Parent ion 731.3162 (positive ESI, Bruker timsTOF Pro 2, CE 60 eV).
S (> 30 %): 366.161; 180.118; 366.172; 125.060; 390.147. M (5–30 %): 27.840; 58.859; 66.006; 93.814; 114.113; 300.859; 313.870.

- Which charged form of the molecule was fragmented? [2M+H]+
- What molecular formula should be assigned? C21H20FN3O2
- Calc. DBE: 13
- Structure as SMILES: O=C(Cc1n[nH]c(=O)c2ccccc12)N1CCCC1Cc1cccc(F)c1
